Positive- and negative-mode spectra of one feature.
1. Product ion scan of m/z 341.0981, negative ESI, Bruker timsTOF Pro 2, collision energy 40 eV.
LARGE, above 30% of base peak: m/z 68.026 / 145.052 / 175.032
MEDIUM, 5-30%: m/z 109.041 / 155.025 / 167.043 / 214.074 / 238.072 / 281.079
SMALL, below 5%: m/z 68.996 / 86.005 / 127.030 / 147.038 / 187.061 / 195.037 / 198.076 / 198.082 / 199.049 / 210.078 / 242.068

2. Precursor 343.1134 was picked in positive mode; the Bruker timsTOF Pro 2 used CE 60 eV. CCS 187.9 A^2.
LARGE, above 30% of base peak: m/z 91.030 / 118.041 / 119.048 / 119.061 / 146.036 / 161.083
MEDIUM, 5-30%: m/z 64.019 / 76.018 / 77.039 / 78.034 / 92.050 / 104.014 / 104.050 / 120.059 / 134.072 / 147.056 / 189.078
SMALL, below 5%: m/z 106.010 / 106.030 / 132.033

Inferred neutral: 342.1054 from 341.0981 as [M-H]-, 342.1061 from 343.1134 as [M+H]+
Formula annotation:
C13H13F3N6O2
For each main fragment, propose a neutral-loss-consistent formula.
from the [M-H]- precursor, 281.079 C13H9N6O2-; 175.032 C6H5F2N2O2-; 155.025 C9H3N2O-; 145.052 C7H5N4-; 68.026 C2H2N3-
Annotation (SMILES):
CC(NC(=O)c1ccnc(-n2cncn2)c1)C(=O)NCC(F)(F)F
